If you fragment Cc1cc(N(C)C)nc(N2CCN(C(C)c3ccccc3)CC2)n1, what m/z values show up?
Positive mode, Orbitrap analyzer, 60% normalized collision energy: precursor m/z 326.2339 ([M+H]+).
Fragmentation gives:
70.0651 4 C4H8N+
79.0542 6 C6H7+
103.0542 5 C8H7+
105.0699 100 C8H9+
153.1135 16 C7H13N4+
165.1136 2 C8H13N4+
179.1293 52 C9H15N4+
205.1450 2 C11H17N4+
222.1718 2 C11H20N5+
